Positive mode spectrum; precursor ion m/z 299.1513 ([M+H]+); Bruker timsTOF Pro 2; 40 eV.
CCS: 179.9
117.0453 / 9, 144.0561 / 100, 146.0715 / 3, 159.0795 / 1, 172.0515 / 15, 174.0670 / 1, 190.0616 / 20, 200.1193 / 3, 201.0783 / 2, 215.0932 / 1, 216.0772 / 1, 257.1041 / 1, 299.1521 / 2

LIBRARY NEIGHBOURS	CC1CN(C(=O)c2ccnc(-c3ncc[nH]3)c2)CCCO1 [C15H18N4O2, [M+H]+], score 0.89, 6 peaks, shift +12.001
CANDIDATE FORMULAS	C8H20ClFN8O (+2.6 ppm), C16H18N4O2 (+3.5 ppm), C14H28Cl2O2 (-8.8 ppm); 29 CHNOPSFCl formulas within 10 ppm
FORMULA	C16H18N4O2
PRECURSOR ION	C16H19N4O2+
FRAGMENTS	172.0515 C9H6N3O+, 144.0561 C8H6N3+, 117.0453 C7H5N2+
SMILES	O=C(c1ccnc(-c2ncc[nH]2)c1)N1CCOC(C2CC2)C1
